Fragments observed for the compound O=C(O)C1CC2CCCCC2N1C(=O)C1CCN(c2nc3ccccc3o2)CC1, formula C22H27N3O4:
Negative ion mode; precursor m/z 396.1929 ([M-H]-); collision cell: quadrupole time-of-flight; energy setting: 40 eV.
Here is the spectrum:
strong (>30%): 133.0406 [C7H5N2O-] 168.1027 [C9H14NO2-]
medium (5-30%): 201.1031 [C12H13N2O-] 227.0817 [C13H11N2O2-] 352.2023 [C21H26N3O2-]
weak (<5%): 132.0324
